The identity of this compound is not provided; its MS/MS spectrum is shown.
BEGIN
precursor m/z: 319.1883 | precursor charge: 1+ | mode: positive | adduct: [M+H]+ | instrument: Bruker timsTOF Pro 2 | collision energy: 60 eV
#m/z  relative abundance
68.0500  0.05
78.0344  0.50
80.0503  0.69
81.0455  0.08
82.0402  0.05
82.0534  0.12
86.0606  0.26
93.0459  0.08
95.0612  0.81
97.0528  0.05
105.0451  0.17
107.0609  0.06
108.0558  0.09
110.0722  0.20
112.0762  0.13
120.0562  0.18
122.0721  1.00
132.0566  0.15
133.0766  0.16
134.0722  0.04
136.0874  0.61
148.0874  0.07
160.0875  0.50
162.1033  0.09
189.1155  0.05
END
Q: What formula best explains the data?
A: C15H22N6O2
Q: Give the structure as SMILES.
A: CCc1nc(CN2CC(OC)CC2c2nc(C3CC3)n[nH]2)no1
